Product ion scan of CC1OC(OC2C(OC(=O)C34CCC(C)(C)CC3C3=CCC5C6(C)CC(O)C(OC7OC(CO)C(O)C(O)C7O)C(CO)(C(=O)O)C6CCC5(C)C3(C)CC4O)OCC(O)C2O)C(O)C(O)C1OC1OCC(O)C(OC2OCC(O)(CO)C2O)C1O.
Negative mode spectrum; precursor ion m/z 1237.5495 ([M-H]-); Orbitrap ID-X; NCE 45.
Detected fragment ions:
strong (>30%): 71.014 [C3H3O2-] 85.029 [C4H5O2-] 89.024 [C3H5O3-] 101.024 [C4H5O3-] 113.024 [C5H5O3-] 131.035 [C5H7O4-] 143.035 [C6H7O4-] 423.288 485.290
medium (5-30%): 205.070 [C8H13O6-] 263.076 [C10H15O8-] 337.112 [C13H21O10-] 379.300 469.152
